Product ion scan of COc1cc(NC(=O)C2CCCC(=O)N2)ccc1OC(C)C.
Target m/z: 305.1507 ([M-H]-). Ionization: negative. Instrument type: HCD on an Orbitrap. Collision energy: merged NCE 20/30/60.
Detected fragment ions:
INTENSE [above 30% of base peak]: 149.011	262.095	164.035	305.150. MODERATE [5-30%]: 247.072	121.016	150.019. FAINT [below 5%]: 122.024	204.066.
